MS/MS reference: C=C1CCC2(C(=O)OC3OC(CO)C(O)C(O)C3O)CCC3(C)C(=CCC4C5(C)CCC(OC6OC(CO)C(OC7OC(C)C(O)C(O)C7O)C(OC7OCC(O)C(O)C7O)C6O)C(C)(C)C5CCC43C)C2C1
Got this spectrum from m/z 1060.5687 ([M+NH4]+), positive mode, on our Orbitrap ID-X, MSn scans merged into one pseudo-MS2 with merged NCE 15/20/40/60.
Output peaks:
71.049, 0.22 (C4H7O+)
85.028, 0.40 (C4H5O2+)
115.039, 0.16 (C5H7O3+)
129.055, 0.45 (C6H9O3+)
147.065, 0.31 (C6H11O4+)
225.076, 0.15
243.087, 0.19
273.097, 0.19
279.108, 1.00
309.119, 0.47 (C12H21O9+)
423.327, 0.40
441.161, 0.12 (C17H29O13+)
